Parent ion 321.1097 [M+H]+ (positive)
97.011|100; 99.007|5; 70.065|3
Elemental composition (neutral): C16H20N2OS2. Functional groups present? amide; primary amine; thiophene. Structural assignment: NC1(CC(=O)N(Cc2cccs2)Cc2cccs2)CCC1. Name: 2-(1-aminocyclobutyl)-N,N-bis[(thiophen-2-yl)methyl]acetamide. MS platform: Bruker timsTOF Pro 2. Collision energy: 60 eV. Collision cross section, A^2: 174.7.
